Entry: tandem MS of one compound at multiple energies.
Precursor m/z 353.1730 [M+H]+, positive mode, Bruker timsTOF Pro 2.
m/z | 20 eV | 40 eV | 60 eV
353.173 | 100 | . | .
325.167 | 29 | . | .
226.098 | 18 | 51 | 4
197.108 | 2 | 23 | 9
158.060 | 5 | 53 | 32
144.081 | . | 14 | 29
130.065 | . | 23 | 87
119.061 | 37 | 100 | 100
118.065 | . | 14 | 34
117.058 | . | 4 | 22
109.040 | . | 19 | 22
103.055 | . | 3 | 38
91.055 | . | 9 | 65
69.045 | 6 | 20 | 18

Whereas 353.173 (C18H21N6O2+) is the most intense fragment under gentle conditions, 119.061 (C7H7N2+) prevails under harsh ones.
fragments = 226.098 C13H12N3O+; 119.061 C7H7N2+; 91.055 C7H7+; 69.045 C3H5N2+
formula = C18H20N6O2
smiles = COC1CC(c2ncc[nH]2)N(C(=O)c2cn(-c3cccc(C)c3)nn2)C1
